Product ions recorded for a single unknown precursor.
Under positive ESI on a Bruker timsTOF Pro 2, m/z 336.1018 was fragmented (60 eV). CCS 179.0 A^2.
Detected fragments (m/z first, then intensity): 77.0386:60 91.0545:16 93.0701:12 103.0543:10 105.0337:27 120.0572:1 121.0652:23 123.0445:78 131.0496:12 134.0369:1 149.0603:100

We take [M+H]+, so the intact neutral weighs 336.1018 - 1.0073 = 335.0945 Da.
Against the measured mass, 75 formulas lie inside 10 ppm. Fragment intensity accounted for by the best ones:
C23H13NO2 -0.3 ppm, 100%
C15H17N3O4S +1.6 ppm, 100%
C18H14ClN5 +2.2 ppm, 100%
Fragment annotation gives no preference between C15H17N3O4S and C23H13NO2; C15H17N3O4S is the formula (+1.6 ppm, RDBE 9).
Key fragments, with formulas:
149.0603 C9H9O2+, loss of C6H9N3O2S
123.0445 C7H7O2+, loss of C8H11N3O2S
121.0652 C8H9O+, loss of C7H9N3O3S
105.0337 C7H5O+, loss of C8H13N3O3S
77.0386 C6H5+, loss of C9H13N3O4S; phenyl
Product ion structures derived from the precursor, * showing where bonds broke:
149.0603 *Cc1ccc2c(c1)OCCO2
Annotated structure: methyl 3-(5-{[(2,3-dihydro-1,4-benzodioxin-6-yl)methyl]amino}-1,3,4-thiadiazol-2-yl)propanoate (C15H17N3O4S), COC(=O)CCc1nnc(NCc2ccc3c(c2)OCCO3)s1
